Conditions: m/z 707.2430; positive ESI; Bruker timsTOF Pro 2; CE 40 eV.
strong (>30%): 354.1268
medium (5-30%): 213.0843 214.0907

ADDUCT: [2M+H]+
FORMULA: C16H17F2N3O4
PRECURSOR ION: C32H35F4N6O8+
SMILES: c1(F)ccc(N2CC(C(=O)N3CCC(O)(C(N)=O)C3)CC2=O)c(F)c1
